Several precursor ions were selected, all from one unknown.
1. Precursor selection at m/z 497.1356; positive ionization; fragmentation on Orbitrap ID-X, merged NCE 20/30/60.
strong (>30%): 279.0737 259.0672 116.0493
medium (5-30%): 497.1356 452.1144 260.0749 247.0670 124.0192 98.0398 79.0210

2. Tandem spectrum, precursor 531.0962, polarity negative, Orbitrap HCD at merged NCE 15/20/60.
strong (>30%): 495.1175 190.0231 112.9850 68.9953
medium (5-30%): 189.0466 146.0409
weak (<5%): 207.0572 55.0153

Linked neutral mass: 496.1283 from 497.1356 as [M+H]+, 496.1268 from 531.0962 as [M+Cl]-
Q: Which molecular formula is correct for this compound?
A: C24H16F4N6O2
Q: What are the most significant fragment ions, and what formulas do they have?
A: from the [M+H]+ precursor, 452.1144 C23H14F4N5O+; 116.0493 C8H6N+
Q: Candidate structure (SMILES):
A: Cc1c(NC(=O)c2cc(C(N)=O)nc3cc(F)ccc23)c(C(F)(F)F)nn1Cc1ccc(C#N)cc1
